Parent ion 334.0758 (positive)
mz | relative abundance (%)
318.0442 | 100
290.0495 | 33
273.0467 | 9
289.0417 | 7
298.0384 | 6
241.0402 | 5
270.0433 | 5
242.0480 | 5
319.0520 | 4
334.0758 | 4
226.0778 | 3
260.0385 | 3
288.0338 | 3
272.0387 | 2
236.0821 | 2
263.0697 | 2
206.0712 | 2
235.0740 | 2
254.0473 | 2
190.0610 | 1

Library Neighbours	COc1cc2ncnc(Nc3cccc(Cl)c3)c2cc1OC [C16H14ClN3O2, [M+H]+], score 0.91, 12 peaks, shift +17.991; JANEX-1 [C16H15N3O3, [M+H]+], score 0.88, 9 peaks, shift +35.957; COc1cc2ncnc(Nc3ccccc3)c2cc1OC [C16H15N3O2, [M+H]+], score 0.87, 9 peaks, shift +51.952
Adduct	[M+H]+
Neutral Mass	333.0680
Candidate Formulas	C17H11N5OS (+0.3 ppm), C16H13ClFN3O2 (+1.5 ppm), C14H12FN5O2S (-3.2 ppm), C8H11F4N5O5 (-3.3 ppm), C19H12ClN3O (+4.9 ppm); 38 CHNOPSFCl formulas within 5 ppm
Formula	C16H13ClFN3O2
Fragments	319.0520 C15H11ClFN3O2+; 318.0442 C15H10ClFN3O2+; 298.0384 C15H9ClN3O2+; 290.0495 C14H10ClFN3O+; 270.0433 C14H9ClN3O+
Smiles	COc1cc2ncnc(Nc3ccc(Cl)cc3F)c2cc1OC
Instrument	Orbitrap ID-X
Collision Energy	NCE 60
